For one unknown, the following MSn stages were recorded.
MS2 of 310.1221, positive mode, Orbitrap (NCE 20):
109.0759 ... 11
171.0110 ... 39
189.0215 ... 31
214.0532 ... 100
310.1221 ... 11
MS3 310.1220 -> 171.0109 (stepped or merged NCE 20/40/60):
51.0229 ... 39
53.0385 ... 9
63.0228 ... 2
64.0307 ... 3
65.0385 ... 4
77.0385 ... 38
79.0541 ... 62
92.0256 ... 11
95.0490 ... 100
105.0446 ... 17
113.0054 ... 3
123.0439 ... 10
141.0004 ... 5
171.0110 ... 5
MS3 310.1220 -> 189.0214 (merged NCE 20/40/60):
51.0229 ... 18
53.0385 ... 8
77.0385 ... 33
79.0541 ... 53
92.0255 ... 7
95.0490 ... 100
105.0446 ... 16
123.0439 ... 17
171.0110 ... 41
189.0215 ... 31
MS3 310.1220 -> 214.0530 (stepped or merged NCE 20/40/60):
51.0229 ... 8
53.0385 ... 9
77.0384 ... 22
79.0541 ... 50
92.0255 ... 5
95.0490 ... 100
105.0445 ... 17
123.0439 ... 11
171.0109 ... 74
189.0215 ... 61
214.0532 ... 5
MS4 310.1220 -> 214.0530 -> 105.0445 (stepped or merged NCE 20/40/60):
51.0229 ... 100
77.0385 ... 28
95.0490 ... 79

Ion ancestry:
C14H20N3O3S+ -(C7H13N3)-> C7H7O3S+
C14H20N3O3S+ -(C5H8N2)-> C9H12NO3S+
Q: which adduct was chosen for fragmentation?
[M+H]+
Neutral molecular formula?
C14H19N3O3S
SMILES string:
COc1ccccc1S(=O)(=O)N(C)Cc1cnn(C)c1C
